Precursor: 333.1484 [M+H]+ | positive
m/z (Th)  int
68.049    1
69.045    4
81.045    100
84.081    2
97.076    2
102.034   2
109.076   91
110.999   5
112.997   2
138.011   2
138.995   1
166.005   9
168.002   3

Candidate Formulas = C14H21F5O3 (+0.1 ppm), C11H25FN2O6S (-1.8 ppm), C17H21ClN4O (+2.2 ppm), C14H21FN2O6 (+8.3 ppm); 58 CHNOPSFCl formulas within 10 ppm
Formula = C17H21ClN4O
Fragments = 166.005 C8H5ClNO+; 110.999 C6H4Cl+; 109.076 C6H9N2+; 81.045 C4H5N2+; 69.045 C3H5N2+
Smiles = CCn1ccnc1CNc1ccc(Cl)cc1C(=O)N1CCCC1
Name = 4-chloro-N-[(1-ethyl-1H-imidazol-2-yl)methyl]-2-(pyrrolidine-1-carbonyl)aniline
Instrument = Bruker timsTOF Pro 2
Collision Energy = 60 eV
Ccs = 179.7
